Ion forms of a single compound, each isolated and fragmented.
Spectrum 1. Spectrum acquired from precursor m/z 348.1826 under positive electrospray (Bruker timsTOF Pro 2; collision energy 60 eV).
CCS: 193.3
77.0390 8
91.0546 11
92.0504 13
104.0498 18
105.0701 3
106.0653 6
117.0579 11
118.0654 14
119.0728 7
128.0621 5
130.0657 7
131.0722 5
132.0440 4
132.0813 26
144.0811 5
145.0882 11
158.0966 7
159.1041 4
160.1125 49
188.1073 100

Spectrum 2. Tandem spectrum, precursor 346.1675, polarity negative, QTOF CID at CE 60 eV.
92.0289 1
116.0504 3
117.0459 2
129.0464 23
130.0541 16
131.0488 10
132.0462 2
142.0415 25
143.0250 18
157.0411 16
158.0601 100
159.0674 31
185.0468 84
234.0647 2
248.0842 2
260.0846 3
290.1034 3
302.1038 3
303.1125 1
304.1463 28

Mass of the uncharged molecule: 347.1753 from 348.1826 as [M+H]+, 347.1748 from 346.1675 as [M-H]-.
{"formula": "C20H21N5O", "fragments": "from the [M+H]+ precursor, 188.1073 C12H14NO+, 160.1125 C11H14N+, 132.0813 C9H10N+, 118.0654 C8H8N+, 104.0498 C7H6N+", "smiles": "O=C(Nc1ccc(-c2nnc[nH]2)cc1)c1ccc(N2CCCCC2)cc1", "name": "4-(piperidin-1-yl)-N-[4-(4H-1,2,4-triazol-3-yl)phenyl]benzamide"}
